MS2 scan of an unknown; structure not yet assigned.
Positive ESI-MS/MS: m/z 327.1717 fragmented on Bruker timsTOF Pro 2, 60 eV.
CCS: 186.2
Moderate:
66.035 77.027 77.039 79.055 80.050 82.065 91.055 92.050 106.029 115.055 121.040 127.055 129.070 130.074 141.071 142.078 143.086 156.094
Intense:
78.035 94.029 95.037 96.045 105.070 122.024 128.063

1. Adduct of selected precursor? [M+H]+
2. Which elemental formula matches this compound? C19H22N2O3
3. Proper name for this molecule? 4-{4-hydroxy-4-[(3-methylphenyl)methyl]piperidine-1-carbonyl}-1,2-dihydropyridin-2-one
4. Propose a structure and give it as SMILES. Cc1cccc(CC2(O)CCN(C(=O)c3cc[nH]c(=O)c3)CC2)c1
